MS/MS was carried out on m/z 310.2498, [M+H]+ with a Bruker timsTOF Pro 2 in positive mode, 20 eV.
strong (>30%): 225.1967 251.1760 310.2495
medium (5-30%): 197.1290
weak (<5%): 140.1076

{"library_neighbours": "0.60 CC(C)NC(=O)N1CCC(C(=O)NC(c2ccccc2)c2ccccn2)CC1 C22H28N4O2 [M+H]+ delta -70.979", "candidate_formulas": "C10H31N9S (+0.7 ppm), C17H31N3O2 (+2.9 ppm), C10H28FN9O (+7.9 ppm); 6 CHNOPSFCl formulas within 10 ppm", "formula": "C17H31N3O2", "fragments": "251.1760 C14H23N2O2+, 225.1967 C13H25N2O+, 197.1290 C10H17N2O2+", "name": "3-(4-methylazepane-1-carbonyl)-N-(propan-2-yl)piperidine-1-carboxamide", "smiles": "C1CC(C)CCCN1C(=O)C1CCCN(C(=O)NC(C)C)C1"}
